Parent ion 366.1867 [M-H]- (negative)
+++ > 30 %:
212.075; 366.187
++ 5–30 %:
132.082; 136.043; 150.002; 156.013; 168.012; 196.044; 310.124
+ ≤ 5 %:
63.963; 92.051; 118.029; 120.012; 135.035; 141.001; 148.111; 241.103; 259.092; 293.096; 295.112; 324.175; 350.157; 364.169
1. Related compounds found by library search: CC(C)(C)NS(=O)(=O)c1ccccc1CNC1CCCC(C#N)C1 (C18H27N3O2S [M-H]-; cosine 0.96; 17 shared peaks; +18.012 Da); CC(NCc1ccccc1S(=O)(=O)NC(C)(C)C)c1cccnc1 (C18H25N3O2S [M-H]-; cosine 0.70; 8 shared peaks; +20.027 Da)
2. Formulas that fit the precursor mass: C18H29N3O3S (+2.8 ppm), C18H32ClF2NS (+7.5 ppm), C18H26FN3O4 (+8.8 ppm), C14H31ClN5O2P (+9.8 ppm); 43 CHNOPSFCl formulas within 10 ppm
3. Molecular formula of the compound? C18H29N3O3S
4. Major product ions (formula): 212.075 C10H14NO2S-, 168.012 C7H6NO2S-, 156.013 C6H6NO2S-, 150.002 C7H4NOS-, 136.043 C4H10NO2S-
5. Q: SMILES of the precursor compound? C1(NCc2ccccc2S(=O)(=O)NC(C)(C)C)CCN(C(C)=O)CC1
6. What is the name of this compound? 2-{[(1-acetylpiperidin-4-yl)amino]methyl}-N-tert-butylbenzene-1-sulfonamide
7. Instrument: Bruker timsTOF Pro 2
8. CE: 40 eV
9. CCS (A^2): 188.2
